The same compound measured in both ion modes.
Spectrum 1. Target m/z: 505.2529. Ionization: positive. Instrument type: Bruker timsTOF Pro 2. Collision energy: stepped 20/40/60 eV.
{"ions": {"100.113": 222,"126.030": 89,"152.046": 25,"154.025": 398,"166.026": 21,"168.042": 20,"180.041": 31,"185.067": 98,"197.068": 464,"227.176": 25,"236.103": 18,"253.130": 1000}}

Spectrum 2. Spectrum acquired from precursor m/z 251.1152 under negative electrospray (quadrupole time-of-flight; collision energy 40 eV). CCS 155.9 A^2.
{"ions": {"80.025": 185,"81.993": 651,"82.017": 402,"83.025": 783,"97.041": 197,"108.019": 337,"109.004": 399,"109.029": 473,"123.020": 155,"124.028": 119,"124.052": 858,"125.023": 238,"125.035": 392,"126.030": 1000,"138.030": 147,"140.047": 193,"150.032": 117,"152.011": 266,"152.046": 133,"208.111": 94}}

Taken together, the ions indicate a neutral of 252.1228 from 505.2529 as [2M+H]+; 252.1225 from 251.1152 as [M-H]-.
Give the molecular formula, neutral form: C11H16N4O3
Key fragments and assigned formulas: from the [2M+H]+ precursor, 253.130 C11H17N4O3+, 197.068 C7H9N4O3+, 185.067 C6H9N4O3+, 154.025 C5H4N3O3+, 100.113 C6H14N+
Canonical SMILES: Nc1c(C(=O)N(C)C2CC2(C)C)[nH]c(=O)[nH]c1=O
